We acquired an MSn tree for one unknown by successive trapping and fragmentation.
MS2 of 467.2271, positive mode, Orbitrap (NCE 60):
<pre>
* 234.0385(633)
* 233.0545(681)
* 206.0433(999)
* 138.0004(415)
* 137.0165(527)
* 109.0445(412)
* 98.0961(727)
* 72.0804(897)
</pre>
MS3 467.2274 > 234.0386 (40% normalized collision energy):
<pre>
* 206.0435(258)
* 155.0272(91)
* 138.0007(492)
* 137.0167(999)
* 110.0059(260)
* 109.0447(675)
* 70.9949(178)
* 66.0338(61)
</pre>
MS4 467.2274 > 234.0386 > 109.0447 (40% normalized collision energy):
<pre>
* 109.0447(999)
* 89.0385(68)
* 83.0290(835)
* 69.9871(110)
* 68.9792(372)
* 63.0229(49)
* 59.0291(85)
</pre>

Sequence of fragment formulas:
C26H32FN4OS+ -(C14H23N3)-> C12H9FNOS+ -(C5H3NOS)-> C7H6F+
Adduct: [M+H]+
Formula: C26H31FN4OS
Smiles: c1(F)ccc(Cc2nc(CC(=O)NCCCCN3CCN(c4ccccc4)CC3)cs2)cc1
